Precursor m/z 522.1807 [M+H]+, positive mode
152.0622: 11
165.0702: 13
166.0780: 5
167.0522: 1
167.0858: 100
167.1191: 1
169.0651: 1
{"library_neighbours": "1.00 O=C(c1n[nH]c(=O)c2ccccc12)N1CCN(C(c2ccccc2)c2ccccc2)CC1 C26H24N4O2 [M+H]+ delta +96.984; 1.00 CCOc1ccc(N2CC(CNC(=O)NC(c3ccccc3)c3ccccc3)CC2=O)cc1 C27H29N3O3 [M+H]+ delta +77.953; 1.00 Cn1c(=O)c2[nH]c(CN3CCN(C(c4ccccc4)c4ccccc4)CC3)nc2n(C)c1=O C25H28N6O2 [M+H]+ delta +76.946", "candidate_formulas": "C15H33Cl2F4N7O2S (+0.9 ppm), C17H26F6N7O3P (-0.9 ppm), C20H25F5N7O2P (+1.3 ppm), C28H28ClN3O5 (+3.2 ppm), C23H33F2NO6S2 (+3.2 ppm); 206 CHNOPSFCl formulas within 5 ppm", "formula": "C28H28ClN3O5", "precursor_ion": "C28H29ClN3O5+", "groups": "carboxylic acid, amide, tertiary amine, benzene ring, piperazine, aryl chloride", "smiles": "O=C(COCC(=O)N1CCN(C(c2ccccc2)c2ccccc2)CC1)Nc1ccc(Cl)cc1C(=O)O", "instrument": "Orbitrap ID-X", "collision_energy": "60% (normalized)"}
